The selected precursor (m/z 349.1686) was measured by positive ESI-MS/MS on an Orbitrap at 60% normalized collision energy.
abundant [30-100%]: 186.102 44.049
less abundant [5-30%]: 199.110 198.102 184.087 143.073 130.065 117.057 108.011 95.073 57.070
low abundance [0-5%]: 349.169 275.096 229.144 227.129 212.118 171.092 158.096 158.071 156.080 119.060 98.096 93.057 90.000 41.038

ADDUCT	[M+H]+
FORMULA	C17H24N4O2S
SMILES	C(Cn1nc(-c2ccccn2)cc1C1CC1)NS(=O)(=O)CCCC
